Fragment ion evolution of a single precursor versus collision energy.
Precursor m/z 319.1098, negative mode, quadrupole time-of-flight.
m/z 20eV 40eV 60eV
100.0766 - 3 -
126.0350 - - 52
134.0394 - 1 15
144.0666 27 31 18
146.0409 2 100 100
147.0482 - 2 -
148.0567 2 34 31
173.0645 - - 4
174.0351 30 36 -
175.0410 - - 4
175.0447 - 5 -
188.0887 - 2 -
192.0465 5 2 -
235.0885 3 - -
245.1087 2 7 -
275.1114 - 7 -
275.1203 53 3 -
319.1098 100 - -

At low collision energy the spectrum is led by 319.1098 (C16H16FN2O4-); at high energy, 146.0409 (C9H5FN-) takes over.
ADDUCT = [M-H]-
FORMULA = C16H17FN2O4
NAME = 2-{4-[2-(6-fluoro-1H-indol-3-yl)acetyl]morpholin-2-yl}acetic acid
SMILES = c12ccc(F)cc1[nH]cc2CC(=O)N1CCOC(CC(=O)O)C1
